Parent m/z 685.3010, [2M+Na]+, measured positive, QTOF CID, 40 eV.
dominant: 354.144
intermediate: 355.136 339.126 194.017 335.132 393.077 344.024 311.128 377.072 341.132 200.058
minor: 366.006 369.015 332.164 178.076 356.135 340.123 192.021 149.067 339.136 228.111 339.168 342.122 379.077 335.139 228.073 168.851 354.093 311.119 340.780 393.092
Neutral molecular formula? C15H18FN7O. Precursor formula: C30H36F2N14NaO2+. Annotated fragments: 354.144 C15H18FN7NaO+, 149.067 C6H10N2NaO+. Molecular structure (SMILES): N(Cc1noc(CCCC)n1)c1ccc(F)c(-n2nnnc2C)c1.
